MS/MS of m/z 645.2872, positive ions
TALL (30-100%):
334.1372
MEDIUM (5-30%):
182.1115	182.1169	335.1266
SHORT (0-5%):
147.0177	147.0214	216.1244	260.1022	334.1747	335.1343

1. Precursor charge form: [2M+Na]+
2. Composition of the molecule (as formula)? C14H21N3O5
3. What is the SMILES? CCOC(=O)C(C)(NC(=O)C(=O)Nc1cc(C)on1)C(C)C
4. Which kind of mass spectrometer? Bruker timsTOF Pro 2
5. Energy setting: 60 eV
6. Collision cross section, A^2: 254.5
